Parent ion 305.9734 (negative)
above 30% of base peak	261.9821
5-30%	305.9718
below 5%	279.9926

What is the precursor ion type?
[M-H]-
Q: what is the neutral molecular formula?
C14H7Cl2NO3
Index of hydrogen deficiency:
11
Groups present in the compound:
carboxylic acid; benzene ring; aryl chloride
Compound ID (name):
Tafamidis
Any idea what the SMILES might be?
O=C(O)c1ccc2nc(-c3cc(Cl)cc(Cl)c3)oc2c1
Instrument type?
Orbitrap ID-X
CE:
NCE 20
